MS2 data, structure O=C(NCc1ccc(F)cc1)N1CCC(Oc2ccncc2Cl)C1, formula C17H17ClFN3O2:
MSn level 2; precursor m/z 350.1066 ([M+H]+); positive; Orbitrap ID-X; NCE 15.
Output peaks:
221.1084 (I=100)[C12H14FN2O+]  70.0647 (I=38)[C4H8N+]  130.0050 (I=13)  350.1076 (I=7)[C17H18ClFN3O2+]
